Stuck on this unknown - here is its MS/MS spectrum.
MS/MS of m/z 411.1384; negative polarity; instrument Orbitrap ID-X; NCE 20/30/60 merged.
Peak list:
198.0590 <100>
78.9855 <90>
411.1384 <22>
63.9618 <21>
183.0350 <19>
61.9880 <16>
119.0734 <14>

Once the [M-H]- adduct is accounted for, M = 411.1384 + 1.0073 = 412.1457 Da.
formula_candidates=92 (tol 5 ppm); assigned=C22H24N2O4S; error=0.0 ppm; rdbe=12
Working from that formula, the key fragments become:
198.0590 C9H12NO2S-, loss of C13H11NO2
183.0350 C8H9NO2S-, loss of C14H14NO2
119.0734 C8H9N-, loss of C14H14NO4S
78.9855 CH3O2S-, loss of C21H20N2O2
63.9618 O2S-, loss of C22H23N2O2
Possible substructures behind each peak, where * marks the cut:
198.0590 *N(c1ccc(C)c(C)c1)S(C)(=O)=O
119.0734 *N(*)c1ccc(C)c(C)c1
78.9855 *S(C)(=O)=O
Hence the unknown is O=S(C)(=O)N(Cc1ccc(C(=O)NCc2ccco2)cc1)c1ccc(C)c(C)c1, corresponding to C22H24N2O4S.
